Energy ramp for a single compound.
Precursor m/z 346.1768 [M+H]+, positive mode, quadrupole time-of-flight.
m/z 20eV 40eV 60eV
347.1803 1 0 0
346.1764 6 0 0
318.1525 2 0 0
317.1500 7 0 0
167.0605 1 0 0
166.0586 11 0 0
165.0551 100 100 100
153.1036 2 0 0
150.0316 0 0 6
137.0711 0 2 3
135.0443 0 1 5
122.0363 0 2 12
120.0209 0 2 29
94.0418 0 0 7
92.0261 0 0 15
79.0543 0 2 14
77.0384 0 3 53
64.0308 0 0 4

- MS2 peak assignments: 165.0551 C9H9O3+, 79.0543 C6H7+, 77.0384 C6H5+
- Give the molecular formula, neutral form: C18H23N3O4
- What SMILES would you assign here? COc1cc(CNCC2CCOC2c2ccnn2C)cc2c1OCO2
- Compound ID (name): [(7-methoxy-1,3-dioxaindan-5-yl)methyl]({[(2R,3S)-2-(1-methyl-1H-pyrazol-5-yl)oxolan-3-yl]methyl})amine
